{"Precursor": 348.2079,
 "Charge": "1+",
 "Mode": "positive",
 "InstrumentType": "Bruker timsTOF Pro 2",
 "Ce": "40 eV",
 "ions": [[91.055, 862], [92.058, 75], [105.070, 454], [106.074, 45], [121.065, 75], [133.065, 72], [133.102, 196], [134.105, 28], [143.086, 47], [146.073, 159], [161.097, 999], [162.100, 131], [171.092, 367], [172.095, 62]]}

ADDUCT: [M+H]+
NEUTRAL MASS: 347.1998
FRAGMENTS: 161.097 C11H13O+; 105.070 C8H9+; 91.055 C7H7+
FORMULA: C22H25N3O
GROUPS: secondary amine; benzene ring; imidazole
SMILES: Cc1ccc2c(c1)C(NCc1nccn1Cc1ccccc1)CCCO2
NAME: N-[(1-benzyl-1H-imidazol-2-yl)methyl]-7-methyl-2,3,4,5-tetrahydro-1-benzoxepin-5-amine
